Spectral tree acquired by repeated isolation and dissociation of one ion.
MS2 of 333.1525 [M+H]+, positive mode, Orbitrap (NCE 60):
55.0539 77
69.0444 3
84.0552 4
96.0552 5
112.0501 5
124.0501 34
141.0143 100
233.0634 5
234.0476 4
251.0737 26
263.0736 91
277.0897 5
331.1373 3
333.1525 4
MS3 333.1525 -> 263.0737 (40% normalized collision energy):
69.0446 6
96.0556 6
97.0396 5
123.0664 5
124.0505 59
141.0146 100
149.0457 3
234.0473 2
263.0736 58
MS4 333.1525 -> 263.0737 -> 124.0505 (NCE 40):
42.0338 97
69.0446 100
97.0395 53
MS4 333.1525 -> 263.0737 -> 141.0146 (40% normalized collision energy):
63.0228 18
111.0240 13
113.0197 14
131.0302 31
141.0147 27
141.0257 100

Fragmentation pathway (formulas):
C17H19F2N4O+ -(C5H10)-> C12H9F2N4O+ -(C7H3F2N)-> C5H6N3O+
C17H19F2N4O+ -(C5H10)-> C12H9F2N4O+ -(C5H6N4)-> C7H3F2O+
1. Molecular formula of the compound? C17H18F2N4O
2. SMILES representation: O=C(Nc1cnc(N2CCCCCC2)nc1)c1cc(F)ccc1F
3. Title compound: N-[2-(AZEPAN-1-YL)PYRIMIDIN-5-YL]-2,5-DIFLUOROBENZAMIDE
